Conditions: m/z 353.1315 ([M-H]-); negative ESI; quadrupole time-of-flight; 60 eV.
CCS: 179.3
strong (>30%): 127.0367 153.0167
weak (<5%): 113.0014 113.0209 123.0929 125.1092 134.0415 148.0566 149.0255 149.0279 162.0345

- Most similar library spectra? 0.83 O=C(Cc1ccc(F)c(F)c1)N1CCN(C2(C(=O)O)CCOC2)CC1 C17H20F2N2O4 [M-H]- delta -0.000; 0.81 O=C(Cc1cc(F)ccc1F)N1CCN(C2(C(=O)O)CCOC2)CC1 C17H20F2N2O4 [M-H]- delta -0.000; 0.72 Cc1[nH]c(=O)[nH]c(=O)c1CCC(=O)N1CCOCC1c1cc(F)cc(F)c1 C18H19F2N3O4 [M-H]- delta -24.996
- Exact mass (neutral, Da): 354.1391
- Provide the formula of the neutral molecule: C17H20F2N2O4
- Unsaturation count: 8
- Structure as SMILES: O=C(Cc1cccc(F)c1F)N1CCN(C2(C(=O)O)CCOC2)CC1
